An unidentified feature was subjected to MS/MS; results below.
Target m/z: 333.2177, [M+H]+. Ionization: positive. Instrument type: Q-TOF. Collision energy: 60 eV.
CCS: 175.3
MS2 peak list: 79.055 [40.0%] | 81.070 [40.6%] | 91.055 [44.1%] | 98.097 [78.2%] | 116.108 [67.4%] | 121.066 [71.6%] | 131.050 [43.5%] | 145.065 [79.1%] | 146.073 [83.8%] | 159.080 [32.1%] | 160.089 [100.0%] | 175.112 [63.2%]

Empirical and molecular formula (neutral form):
C19H28N2O3
What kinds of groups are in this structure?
alcohol, methoxy, urea, benzene ring, piperidine
Structure, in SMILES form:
COc1ccc2c(c1)CCCC2CNC(=O)N1CCCC(CO)C1
